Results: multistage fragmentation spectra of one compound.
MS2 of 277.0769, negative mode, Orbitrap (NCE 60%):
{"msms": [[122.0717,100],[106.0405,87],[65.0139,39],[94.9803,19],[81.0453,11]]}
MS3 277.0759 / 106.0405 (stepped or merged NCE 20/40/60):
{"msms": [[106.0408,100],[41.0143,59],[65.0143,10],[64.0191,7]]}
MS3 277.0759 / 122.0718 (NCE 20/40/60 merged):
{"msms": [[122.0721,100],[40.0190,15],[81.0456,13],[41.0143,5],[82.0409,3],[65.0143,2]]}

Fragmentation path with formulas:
C12H13N4O2S-, minus C7H9NO2S gives C5H4N3-
C12H13N4O2S-, minus C6H5NO2S gives C6H8N3-
Ion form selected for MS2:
[M-H]-
What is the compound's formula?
C12H14N4O2S
Name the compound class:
Benzenoids > Benzene and substituted derivatives > Benzenesulfonamides
Assigned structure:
c1(NS(=O)(=O)c2ccc(N)cc2)cc(C)nc(C)n1
Which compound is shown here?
Sulfisomidine
